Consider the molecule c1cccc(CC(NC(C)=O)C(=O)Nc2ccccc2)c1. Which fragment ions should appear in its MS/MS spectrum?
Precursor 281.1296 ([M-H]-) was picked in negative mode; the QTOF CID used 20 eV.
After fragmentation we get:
(188.070 0.102)
(194.099 0.051)
(222.093 1.000)
(223.091 0.077)
(239.118 0.293)
(281.126 0.203)
Ion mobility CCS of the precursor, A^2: 190.0
